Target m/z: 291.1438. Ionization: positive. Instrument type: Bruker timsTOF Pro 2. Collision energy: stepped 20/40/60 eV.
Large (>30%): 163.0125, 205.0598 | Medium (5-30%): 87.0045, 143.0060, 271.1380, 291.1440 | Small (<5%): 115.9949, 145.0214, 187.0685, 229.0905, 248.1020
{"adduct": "[M+H]+", "formula": "C12H17F3N4O", "smiles": "CC(C)n1ncc(C(=O)N2CCNCC2)c1C(F)(F)F"}
